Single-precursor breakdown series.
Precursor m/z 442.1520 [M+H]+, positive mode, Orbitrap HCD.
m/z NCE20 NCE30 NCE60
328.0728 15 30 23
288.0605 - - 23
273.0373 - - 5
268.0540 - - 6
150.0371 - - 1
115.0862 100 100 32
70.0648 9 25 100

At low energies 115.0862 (C5H11N2O+) dominates the spectrum; 70.0648 (C4H8N+) does so at high energies.
{"fragments": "328.0728 C14H13F3N3OS+, 288.0605 C14H11FN3OS+, 115.0862 C5H11N2O+, 70.0648 C4H8N+", "formula": "C19H22F3N5O2S", "class": "Organic acids and derivatives > Carboxylic acids and derivatives > Amino acids, peptides, and analogues", "name": "alpelisib", "smiles": "Cc1nc(NC(=O)N2CCCC2C(N)=O)sc1-c1ccnc(C(C)(C)C(F)(F)F)c1"}
